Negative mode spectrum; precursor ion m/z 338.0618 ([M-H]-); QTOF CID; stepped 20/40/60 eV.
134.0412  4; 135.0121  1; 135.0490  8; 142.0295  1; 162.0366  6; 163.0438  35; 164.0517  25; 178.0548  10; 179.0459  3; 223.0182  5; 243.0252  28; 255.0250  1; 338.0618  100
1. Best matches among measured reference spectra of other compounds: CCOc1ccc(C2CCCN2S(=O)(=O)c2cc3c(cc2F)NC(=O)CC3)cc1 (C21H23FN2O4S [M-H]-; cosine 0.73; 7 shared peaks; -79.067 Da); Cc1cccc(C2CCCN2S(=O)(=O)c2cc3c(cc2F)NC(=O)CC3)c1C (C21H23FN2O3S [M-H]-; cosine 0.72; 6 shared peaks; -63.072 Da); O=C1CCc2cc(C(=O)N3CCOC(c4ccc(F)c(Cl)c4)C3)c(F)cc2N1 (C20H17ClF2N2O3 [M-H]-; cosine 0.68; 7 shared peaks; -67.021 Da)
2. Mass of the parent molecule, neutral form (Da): 339.0689
3. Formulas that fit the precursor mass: C14H14FN3O4S (+0.5 ppm), C13H19ClFNO4S (-4.9 ppm), C11H14N7O2PS (+6.9 ppm), C11H16Cl2FN5O2 (+7.6 ppm); 90 CHNOPSFCl formulas within 10 ppm
4. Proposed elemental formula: C14H14FN3O4S
5. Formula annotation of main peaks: 243.0252 C9H8FN2O3S-; 223.0182 C9H7N2O3S-; 164.0517 C9H7FNO-; 162.0366 C9H5FNO-; 134.0412 C8H5FN-
6. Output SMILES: Cc1cnc(CNS(=O)(=O)c2cc3c(cc2F)NC(=O)CC3)o1
